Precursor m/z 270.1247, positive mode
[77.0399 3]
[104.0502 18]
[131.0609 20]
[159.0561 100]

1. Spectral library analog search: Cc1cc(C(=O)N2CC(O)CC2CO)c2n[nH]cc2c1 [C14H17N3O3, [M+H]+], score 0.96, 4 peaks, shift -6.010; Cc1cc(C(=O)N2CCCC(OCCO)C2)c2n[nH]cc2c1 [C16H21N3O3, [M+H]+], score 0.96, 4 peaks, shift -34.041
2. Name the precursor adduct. [M+H-NH3]+
3. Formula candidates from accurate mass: C10H21F3N4S (+0.2 ppm), C7H20ClFN8O (+2.5 ppm), C15H18N4O2 (+3.5 ppm), C10H18F4N4O (+8.0 ppm), C8H15FN10O (+8.9 ppm); 22 CHNOPSFCl formulas within 10 ppm
4. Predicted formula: C15H18N4O2
5. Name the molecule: 1-(5-methyl-2H-indazole-7-carbonyl)piperidine-2-carboxamide
6. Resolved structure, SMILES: Cc1cc(C(=O)N2CCCCC2C(N)=O)c2n[nH]cc2c1
7. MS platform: Bruker timsTOF Pro 2
8. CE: 40 eV
9. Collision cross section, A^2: 163.8
